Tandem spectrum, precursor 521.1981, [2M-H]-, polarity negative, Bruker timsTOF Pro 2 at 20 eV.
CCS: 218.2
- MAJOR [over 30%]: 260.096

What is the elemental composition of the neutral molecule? C12H12FN5O. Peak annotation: 260.096 C12H11FN5O-.
